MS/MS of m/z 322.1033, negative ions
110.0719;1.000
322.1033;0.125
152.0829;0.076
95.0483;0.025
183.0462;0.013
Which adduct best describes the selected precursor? [M-H]-
What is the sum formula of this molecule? C15H18FN3O2S
Q: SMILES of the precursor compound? c1cc(OC)c(CSCC(=O)Nc2cc(C)nn2C)cc1F
Instrument: Bruker timsTOF Pro 2
CE: 20 eV
Collision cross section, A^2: 182.6
